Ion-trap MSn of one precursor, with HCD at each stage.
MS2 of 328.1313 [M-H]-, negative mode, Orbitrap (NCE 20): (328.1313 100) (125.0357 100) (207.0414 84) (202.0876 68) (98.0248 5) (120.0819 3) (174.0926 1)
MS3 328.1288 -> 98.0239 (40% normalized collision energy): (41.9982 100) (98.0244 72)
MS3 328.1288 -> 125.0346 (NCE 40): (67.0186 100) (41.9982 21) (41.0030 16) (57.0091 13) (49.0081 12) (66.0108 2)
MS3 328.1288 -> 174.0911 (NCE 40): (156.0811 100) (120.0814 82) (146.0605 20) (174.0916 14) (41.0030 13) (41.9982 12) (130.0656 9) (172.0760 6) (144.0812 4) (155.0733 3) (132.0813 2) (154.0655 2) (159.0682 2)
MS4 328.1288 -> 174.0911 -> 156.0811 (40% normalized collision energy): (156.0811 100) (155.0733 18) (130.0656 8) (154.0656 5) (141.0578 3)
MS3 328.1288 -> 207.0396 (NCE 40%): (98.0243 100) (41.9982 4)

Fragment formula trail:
C17H18N3O4- -(C13H14N2O2)-> C4H4NO2-
C17H18N3O4- -(C6H6N2O3)-> C11H12NO- -(H2O)-> C11H10N-
C17H18N3O4- -(C8H11N)-> C9H7N2O4-
Formula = C17H19N3O4
Smiles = C(CC(=O)NNC(=O)c1ccco1)C(=O)Nc1ccc(C)cc1C
Name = N-(2,4-dimethylphenyl)-4-[2-(2-furoyl)hydrazino]-4-oxobutanamide
